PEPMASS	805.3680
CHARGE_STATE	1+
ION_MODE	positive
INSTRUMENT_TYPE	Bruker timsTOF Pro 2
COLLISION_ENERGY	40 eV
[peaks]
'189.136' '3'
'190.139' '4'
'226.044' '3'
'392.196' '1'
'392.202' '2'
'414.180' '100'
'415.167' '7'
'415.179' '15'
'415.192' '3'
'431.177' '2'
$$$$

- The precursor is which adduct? [2M+Na]+
- Empirical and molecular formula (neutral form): C23H25N3O3
- Write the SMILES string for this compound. COc1ccc2nc(C(=O)NCC(O)CN3CCc4ccccc4C3)ccc2c1
- What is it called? N-[2-hydroxy-3-(1,2,3,4-tetrahydroisoquinolin-2-yl)propyl]-6-methoxyquinoline-2-carboxamide
